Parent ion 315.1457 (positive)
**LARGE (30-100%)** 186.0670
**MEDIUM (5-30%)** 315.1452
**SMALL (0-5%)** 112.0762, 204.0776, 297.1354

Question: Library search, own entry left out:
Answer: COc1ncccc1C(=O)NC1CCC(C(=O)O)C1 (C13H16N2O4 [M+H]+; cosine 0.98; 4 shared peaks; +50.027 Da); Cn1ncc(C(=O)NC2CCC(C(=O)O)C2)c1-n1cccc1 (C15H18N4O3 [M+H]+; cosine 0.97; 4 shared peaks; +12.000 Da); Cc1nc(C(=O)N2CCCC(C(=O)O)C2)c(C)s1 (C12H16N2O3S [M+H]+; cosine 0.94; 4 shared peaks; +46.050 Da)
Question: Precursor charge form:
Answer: [M+H]+
Question: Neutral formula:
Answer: C16H18N4O3
Question: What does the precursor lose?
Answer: H2O (water) to 297.1354
Question: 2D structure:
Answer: Cc1nnc(-c2ccc(C(=O)N3CCCC(C(=O)O)C3)cc2)[nH]1
Question: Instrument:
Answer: Bruker timsTOF Pro 2
Question: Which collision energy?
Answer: 20 eV
Question: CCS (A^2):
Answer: 175.9
